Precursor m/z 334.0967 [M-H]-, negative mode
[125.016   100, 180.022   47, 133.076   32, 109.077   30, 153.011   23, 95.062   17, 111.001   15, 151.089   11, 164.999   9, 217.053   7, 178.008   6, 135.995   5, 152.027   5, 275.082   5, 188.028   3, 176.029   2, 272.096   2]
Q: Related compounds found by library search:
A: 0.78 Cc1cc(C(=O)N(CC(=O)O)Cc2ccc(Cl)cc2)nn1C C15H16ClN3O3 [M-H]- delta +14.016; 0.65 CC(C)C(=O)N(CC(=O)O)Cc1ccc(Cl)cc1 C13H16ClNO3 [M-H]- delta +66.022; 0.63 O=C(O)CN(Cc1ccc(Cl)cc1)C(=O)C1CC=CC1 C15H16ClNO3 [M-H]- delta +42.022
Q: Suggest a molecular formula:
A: C16H18ClN3O3
Q: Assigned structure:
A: CCc1cc(C(=O)N(CC(=O)O)Cc2ccc(Cl)cc2)n(C)n1
Q: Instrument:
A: Bruker timsTOF Pro 2
Q: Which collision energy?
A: 40 eV
Q: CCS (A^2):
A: 184.8
